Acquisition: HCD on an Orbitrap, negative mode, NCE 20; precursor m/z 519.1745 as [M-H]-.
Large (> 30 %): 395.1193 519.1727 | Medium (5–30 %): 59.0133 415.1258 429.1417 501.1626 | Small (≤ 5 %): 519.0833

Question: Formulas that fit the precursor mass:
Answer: C26H27F3N2O6 (-0.7 ppm), C32H26ClFN4 (-2.4 ppm), C14H31F3N4O13 (-4.2 ppm); 221 CHNOPSFCl formulas within 5 ppm
Question: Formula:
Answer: C26H27F3N2O6
Question: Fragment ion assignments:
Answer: 501.1626 C26H24F3N2O5-, 59.0133 C2H3O2-
Question: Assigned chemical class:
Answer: Organoheterocyclic compounds > Indoles and derivatives > N-alkylindoles
Question: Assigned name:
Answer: Tezacaftor
Question: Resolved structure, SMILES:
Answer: CC(C)(CO)c1cc2cc(NC(=O)C3(c4ccc5c(c4)OC(F)(F)O5)CC3)c(F)cc2n1CC(O)CO
